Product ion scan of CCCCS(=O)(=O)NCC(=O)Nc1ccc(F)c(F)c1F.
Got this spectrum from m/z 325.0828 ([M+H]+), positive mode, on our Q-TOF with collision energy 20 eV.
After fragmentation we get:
|peak_mz|RelativeIntensity|Annotation|
|:---|:---|:---|
|148.037|7|C6H5F3N+|
|150.059|100|C5H12NO2S+|
|152.056|6||
|251.010|4|C8H6F3N2O2S+|
CCS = 171.9
